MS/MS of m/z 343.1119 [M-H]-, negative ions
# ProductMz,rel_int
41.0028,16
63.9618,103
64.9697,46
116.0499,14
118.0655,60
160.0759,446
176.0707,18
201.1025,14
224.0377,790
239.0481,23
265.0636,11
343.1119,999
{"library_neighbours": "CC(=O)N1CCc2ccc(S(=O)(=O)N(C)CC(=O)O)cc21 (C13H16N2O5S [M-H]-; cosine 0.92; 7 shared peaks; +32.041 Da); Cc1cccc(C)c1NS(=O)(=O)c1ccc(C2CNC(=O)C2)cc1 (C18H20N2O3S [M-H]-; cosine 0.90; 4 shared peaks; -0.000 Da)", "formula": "C18H20N2O3S", "groups": "amide; sulfonamide; benzene ring", "smiles": "C1CN(C(C)=O)c2ccc(S(=O)(=O)NC(C)c3ccccc3)cc21", "instrument": "Orbitrap ID-X", "collision_energy": "NCE 20/45/60 merged"}
